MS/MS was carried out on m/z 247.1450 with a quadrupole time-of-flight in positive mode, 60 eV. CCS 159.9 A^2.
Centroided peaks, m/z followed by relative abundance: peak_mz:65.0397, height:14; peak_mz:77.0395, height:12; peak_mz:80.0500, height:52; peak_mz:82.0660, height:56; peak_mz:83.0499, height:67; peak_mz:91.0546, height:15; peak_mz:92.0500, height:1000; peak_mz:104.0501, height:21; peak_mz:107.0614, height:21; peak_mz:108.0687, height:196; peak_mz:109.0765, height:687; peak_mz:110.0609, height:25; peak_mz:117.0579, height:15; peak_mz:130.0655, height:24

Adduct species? [M+H]+. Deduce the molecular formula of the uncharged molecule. C14H18N2O2. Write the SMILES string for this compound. CCC(=O)Nc1cccc(NC(=O)C2CC2C)c1.
